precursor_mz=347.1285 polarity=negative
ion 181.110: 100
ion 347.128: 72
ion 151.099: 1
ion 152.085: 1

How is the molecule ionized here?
[M-H]-
Molecule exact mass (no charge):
348.1353
Formulas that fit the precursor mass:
C9H23Cl2FN8O (+0.5 ppm), C17H21ClN4O2 (+1.4 ppm), C17H23F3O2S (-3.8 ppm), C13H14F2N10 (-3.8 ppm), C14H24F4O3S (-7.0 ppm); 82 CHNOPSFCl formulas within 10 ppm
Empirical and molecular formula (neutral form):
C17H21ClN4O2
Give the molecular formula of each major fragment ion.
181.110 C8H13N4O-
SMILES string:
Cc1ccc(CC(=O)NCC2CCOC2c2nnc(C)[nH]2)c(Cl)c1
Instrument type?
Bruker timsTOF Pro 2
CE:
20 eV
Collision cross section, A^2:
194.1
